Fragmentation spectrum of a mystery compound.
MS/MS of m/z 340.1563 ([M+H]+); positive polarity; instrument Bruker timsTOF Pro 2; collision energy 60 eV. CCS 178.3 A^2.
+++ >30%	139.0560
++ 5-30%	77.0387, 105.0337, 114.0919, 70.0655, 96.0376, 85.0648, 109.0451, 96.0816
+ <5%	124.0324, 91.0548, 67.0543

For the [M+H]+ case the neutral comes to 340.1563 - 1.0073 = 339.1490 Da.
Mass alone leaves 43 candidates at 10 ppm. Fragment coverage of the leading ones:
C18H18FN5O -1.5 ppm, 100%
C10H20ClF2N9 -2.4 ppm, 100%
C17H22FNO5 +2.4 ppm, 100%
C15H19F2N5O2 -4.9 ppm, 100%
C16H23FN3O2P -6.4 ppm, 100%
Fragment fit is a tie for C17H22FNO5 and C18H18FN5O. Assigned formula C17H22FNO5 (+2.4 ppm, RDBE 7).
So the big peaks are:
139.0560 C8H8FO+, loss of C9H15NO4
114.0919 C6H12NO+, loss of C11H11FO4
105.0337 C7H5O+, loss of C10H18FNO4
77.0387 C6H5+, loss of C11H18FNO5; phenyl
70.0655 C4H8N+, loss of C13H15FO5
Best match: COc1ccc(CC(=O)N(CCC(=O)O)CC2CCCO2)cc1F [C17H22FNO5]
